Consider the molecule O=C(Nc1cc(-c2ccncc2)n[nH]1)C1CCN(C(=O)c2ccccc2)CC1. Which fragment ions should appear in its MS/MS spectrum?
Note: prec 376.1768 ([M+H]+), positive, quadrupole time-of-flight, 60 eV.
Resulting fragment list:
{"mz": 77.0388, "int": 49}
{"mz": 79.0418, "int": 11}
{"mz": 104.0498, "int": 18}
{"mz": 105.0347, "int": 100}
{"mz": 131.0611, "int": 29}
{"mz": 132.0684, "int": 17}
{"mz": 160.0752, "int": 10}
{"mz": 161.0831, "int": 13}
